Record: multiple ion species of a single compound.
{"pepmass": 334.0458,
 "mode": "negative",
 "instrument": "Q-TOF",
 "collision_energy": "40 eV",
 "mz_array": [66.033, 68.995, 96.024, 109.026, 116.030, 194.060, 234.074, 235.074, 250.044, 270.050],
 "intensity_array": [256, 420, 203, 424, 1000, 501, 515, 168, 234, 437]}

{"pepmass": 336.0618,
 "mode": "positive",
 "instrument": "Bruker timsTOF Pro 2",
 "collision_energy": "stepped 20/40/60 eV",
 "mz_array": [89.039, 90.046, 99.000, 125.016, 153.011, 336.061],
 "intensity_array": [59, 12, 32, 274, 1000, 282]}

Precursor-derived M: 335.0531 from 334.0458 as [M-H]-, 335.0545 from 336.0618 as [M+H]+.
{"formula": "C14H13ClF3NO3", "fragments": "from the [M+H]+ precursor, 125.016 C7H6Cl+; 89.039 C7H5+", "smiles": "Cc1ccc(C(=O)N2CCC(C(=O)O)(C(F)(F)F)C2)c(Cl)c1", "name": "1-(2-chloro-4-methylbenzoyl)-3-(trifluoromethyl)pyrrolidine-3-carboxylic acid"}
